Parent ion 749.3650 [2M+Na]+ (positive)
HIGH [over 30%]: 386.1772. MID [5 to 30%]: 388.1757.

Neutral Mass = 363.1868
Formula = C20H29NO3S
Precursor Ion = C40H58N2NaO6S2+
Fragments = 386.1772 C20H29NNaO3S+
Instrument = Bruker timsTOF Pro 2
Collision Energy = 60 eV
Ccs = 286.4
